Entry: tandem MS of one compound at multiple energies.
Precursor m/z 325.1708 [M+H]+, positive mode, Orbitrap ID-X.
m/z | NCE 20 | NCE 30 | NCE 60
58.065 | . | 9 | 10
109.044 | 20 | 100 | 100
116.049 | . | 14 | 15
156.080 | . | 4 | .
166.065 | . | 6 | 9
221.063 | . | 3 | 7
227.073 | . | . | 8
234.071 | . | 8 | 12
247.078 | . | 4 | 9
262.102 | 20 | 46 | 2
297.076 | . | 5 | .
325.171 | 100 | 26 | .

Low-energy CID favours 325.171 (C20H22FN2O+), whereas high-energy CID favours 109.044 (C7H6F+).
1. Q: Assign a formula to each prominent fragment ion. 262.102 C18H13FN+, 234.071 C16H9FN+, 116.049 C8H6N+, 109.044 C7H6F+
2. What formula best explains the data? C20H21FN2O
3. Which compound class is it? Benzene and substituted derivatives / Phenylbutylamines
4. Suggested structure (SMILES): CN(C)CCCC1(c2ccc(F)cc2)OCc2cc(C#N)ccc21
5. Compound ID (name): Escitalopram
